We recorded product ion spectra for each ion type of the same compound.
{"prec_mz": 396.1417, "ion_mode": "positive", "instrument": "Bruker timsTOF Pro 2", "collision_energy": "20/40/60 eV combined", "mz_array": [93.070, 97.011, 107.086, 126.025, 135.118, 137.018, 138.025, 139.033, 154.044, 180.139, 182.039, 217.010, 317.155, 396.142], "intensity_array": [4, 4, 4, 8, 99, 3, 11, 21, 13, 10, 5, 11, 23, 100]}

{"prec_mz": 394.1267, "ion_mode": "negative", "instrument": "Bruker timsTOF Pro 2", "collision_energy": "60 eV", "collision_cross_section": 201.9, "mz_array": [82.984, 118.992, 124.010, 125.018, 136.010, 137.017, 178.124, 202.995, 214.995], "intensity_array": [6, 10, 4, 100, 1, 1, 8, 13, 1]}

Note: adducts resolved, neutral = 395.1344 from 396.1417 as [M+H]+, 395.1340 from 394.1267 as [M-H]-.
1. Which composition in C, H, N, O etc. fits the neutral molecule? C18H25N3O3S2
2. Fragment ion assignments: from the [M+H]+ precursor, 317.155 C17H23N3OS+; 154.044 C6H8N3S+; 139.033 C6H7N2S+; 138.025 C6H6N2S+; 135.118 C10H15+
3. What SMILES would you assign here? S(C)(=O)(=O)Nc1nc2c(s1)CN(C(=O)C13CC4CC(CC(C4)C1)C3)CC2
